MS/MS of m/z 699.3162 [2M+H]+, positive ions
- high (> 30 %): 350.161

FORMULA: C19H19N5O2
FRAGMENTS: 350.161 C19H20N5O2+
GROUPS: amide; benzene ring
SMILES: c1(-n2cc(C(N)=O)nn2)ccc(C(C)NC(=O)c2ccccc2C)cc1
INSTRUMENT: Bruker timsTOF Pro 2
COLLISION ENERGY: 20 eV
CCS: 263.9
